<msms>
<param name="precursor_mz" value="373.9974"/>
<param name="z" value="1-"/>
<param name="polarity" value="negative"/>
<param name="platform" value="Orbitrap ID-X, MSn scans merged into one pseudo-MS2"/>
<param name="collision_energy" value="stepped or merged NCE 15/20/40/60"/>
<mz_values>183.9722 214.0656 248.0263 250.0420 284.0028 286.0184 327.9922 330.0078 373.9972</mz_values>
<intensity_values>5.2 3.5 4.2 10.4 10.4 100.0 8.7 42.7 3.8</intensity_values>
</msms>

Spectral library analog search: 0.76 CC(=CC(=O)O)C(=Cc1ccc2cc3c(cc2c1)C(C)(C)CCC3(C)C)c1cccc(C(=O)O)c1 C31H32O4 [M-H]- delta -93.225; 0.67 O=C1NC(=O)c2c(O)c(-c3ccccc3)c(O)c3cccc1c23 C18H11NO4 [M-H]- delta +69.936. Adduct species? [M-H]-. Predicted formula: C18H11Cl2NO4. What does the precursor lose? CO2 (carbon dioxide) to 330.0078; CH2O2 (formic acid (or H2O + CO)) to 327.9922. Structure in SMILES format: Clc1cc(Cl)c2c(C=C(C(=O)O)c3ccccc3)c(C(=O)O)[nH]c2c1.
